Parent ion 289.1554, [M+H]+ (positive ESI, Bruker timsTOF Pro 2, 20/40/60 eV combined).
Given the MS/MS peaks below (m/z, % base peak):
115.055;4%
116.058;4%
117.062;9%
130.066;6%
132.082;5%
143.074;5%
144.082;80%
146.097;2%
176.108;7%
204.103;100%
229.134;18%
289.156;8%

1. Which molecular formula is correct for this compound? C16H20N2O3
2. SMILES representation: COC(=O)C1CCN(CC(=O)NC2CC2)c2ccccc21
